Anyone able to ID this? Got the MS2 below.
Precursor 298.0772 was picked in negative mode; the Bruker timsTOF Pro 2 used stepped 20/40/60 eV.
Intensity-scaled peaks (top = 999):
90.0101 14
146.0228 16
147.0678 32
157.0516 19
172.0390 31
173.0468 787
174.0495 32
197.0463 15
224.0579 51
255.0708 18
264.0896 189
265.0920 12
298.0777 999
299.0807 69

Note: [M-H]- assumed; M = 298.0772 + 1.0073 = 299.0845 Da.
For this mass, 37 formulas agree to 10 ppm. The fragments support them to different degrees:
C14H13N5OS +1.3 ppm, 94%
C9H13F4N5S +5.7 ppm, 91%
C13H17NO5S +5.8 ppm, 94%
No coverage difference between C14H13N5OS and C13H17NO5S was observed; formula = C14H13N5OS (+1.3 ppm, RDBE 11).
Reading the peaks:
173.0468 C8H5N4O-, loss of C6H7NS
147.0678 C7H7N4-, loss of C7H5NOS
Candidate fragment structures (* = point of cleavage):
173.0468 *C(=O)Nc1[nH]nc(C2CC2)c1C#N
147.0678 *Nc1[nH]nc(C2CC2)c1C#N
Annotation: s1cc(C(=O)Nc2[nH]nc(C3CC3)c2C#N)nc1C1CC1, C14H13N5OS
